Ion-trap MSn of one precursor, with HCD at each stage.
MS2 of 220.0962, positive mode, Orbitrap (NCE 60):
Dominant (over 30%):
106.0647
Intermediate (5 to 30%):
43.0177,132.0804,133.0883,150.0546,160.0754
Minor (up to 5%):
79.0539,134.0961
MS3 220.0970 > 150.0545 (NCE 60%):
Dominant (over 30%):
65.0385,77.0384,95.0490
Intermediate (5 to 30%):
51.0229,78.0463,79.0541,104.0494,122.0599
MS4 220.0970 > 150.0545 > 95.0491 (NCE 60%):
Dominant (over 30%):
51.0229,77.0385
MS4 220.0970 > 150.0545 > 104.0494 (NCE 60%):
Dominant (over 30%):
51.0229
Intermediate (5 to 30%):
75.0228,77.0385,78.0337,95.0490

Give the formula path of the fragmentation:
C12H14NO3+ -(C4H6O)-> C8H8NO2+ -(C2HNO)-> C6H7O+
C12H14NO3+ -(C4H6O)-> C8H8NO2+ -(CH2O2)-> C7H6N+
Question: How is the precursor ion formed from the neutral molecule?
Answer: [M+H]+
Question: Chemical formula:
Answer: C12H13NO3
Question: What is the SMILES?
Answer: CC(=O)N1CCCc2cc(C(=O)O)ccc21
